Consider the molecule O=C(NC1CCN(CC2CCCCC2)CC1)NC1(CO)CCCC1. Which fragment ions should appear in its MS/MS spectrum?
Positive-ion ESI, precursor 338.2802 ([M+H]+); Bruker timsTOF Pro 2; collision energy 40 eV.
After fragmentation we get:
above 30% of base peak at m/z 98.097 [C6H12N+]; 180.175 [C12H22N+]; 223.181 [C13H23N2O+].
5-30% at m/z 81.070 [C6H9+]; 84.081 [C5H10N+]; 97.101 [C7H13+]; 127.087 [C6H11N2O+]; 197.202 [C12H25N2+].
below 5% at m/z 126.128 [C8H16N+]; 338.280 [C19H36N3O2+].
Ion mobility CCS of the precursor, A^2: 188.2
